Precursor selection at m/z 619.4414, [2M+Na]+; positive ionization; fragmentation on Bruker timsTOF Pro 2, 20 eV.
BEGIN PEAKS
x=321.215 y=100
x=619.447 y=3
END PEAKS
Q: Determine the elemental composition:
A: C16H30N2O3
Q: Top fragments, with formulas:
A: 321.215 C16H30N2NaO3+
